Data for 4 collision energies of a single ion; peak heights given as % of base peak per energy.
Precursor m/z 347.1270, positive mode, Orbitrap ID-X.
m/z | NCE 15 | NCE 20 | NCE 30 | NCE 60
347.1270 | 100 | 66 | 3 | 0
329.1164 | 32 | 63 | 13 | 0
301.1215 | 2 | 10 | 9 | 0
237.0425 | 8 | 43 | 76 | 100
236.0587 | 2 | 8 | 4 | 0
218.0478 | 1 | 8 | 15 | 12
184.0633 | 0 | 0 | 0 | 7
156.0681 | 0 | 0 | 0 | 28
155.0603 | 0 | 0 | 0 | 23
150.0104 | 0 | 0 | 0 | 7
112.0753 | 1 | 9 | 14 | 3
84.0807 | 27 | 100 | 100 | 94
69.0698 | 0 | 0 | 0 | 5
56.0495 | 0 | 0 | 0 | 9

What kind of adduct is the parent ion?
[M+H]+
Can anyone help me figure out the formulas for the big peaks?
329.1164 C17H18ClN4O+, 301.1215 C16H18ClN4+, 218.0478 C11H9ClN3+, 156.0681 C10H8N2+, 155.0603 C10H7N2+, 112.0753 C6H10NO+, 84.0807 C5H10N+
Formula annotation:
C17H19ClN4O2
SMILES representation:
C(=O)(NC1CCCCNC1=O)c1cc(C)n(-c2ccccc2Cl)n1
